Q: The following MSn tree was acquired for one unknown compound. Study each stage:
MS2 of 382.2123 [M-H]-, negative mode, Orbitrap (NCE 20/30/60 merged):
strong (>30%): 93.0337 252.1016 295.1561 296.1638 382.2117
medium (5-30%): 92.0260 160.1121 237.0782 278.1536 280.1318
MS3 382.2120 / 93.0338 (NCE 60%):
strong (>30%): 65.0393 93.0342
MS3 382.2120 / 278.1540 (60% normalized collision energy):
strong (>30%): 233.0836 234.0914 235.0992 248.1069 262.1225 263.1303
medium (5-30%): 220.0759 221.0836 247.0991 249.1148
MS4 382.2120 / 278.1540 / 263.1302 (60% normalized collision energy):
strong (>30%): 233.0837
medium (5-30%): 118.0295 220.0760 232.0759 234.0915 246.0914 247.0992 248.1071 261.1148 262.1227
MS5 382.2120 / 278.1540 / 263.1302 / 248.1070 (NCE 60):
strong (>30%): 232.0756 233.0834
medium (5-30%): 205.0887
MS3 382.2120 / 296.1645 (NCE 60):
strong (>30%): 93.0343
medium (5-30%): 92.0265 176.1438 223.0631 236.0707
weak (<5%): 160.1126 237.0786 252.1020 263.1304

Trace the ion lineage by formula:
C22H28N3O3-, minus C16H23N3O2 gives C6H5O-
C22H28N3O3-, minus C3H8N2O2 gives C19H20NO-, minus CH3 gives C18H17NO-, minus CH3 gives C17H14NO-
C22H28N3O3-, minus C3H6N2O gives C19H22NO2-
{"formula": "C22H29N3O3", "smiles": "CC(Oc1ccc(C(=O)Nc2c(C(C)C)cccc2C(C)C)cc1)C(=O)NN"}
